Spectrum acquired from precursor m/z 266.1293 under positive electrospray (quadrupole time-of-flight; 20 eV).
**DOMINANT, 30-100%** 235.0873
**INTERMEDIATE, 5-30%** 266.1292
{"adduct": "[M+H]+", "candidate_formulas": "C16H15N3O (+1.9 ppm), C8H16F5N3O (+2.5 ppm), C8H19N5O3S (+4.4 ppm), C15H20ClNO (-5.0 ppm); 12 CHNOPSFCl formulas within 10 ppm", "formula": "C16H15N3O", "precursor_ion": "C16H16N3O+", "groups": "amide; aniline nitrogen; nitrile; benzene ring", "smiles": "CNC(=O)c1ccccc1NCc1ccccc1C#N", "name": "2-{[(2-cyanophenyl)methyl]amino}-N-methylbenzamide"}
